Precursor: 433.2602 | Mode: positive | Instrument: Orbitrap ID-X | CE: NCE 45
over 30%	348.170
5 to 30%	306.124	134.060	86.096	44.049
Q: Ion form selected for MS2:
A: [M+H]+
Q: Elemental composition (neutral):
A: C26H32N4O2
Q: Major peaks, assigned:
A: 348.170 C21H22N3O2+; 306.124 C18H16N3O2+; 86.096 C5H12N+
Q: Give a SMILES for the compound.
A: CCCCN1CC(c2nc3ccccc3n2CC(=O)N(c2ccccc2)C(C)C)CC1=O
